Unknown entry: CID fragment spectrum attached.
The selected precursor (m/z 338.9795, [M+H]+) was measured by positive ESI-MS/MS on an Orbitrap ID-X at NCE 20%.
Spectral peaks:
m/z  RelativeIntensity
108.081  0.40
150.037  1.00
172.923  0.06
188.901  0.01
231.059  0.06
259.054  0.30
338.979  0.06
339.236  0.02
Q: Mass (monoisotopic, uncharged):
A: 337.9725
Q: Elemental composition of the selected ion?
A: C13H12BrN2O2S+
Q: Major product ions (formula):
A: 259.054 C13H11N2O2S+, 231.059 C12H11N2OS+, 172.923 C5H2BrO2+, 150.037 C8H8NS+, 108.081 C7H10N+
Q: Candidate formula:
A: C13H11BrN2O2S
Q: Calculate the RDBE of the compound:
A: 9
Q: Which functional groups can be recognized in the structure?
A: amide, aniline nitrogen, benzene ring, furan, aryl bromide
Q: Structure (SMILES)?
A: CN(C(=S)NC(=O)c1ccc(Br)o1)c1ccccc1
